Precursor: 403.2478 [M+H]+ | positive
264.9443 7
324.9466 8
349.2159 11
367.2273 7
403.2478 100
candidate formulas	C24H34O5 (-0.3 ppm), C11H35N10O2PS (+0.6 ppm), C16H36ClFN4O4 (-1.0 ppm), C19H34F4O4 (+3.0 ppm), C14H36Cl2N8O (+4.0 ppm); 29 CHNOPSFCl formulas within 5 ppm
formula	C24H34O5
fragments	367.2273 C24H31O3+; 349.2159 C24H29O2+
np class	Terpenoids / Steroids
smiles	CC12CCC(O)CC1(O)CCC1C2CCC2(C)C(c3ccc(=O)oc3)CCC12O
name	Telocinobufagin
main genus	Bufo
instrument	Orbitrap ID-X
collision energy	NCE 20
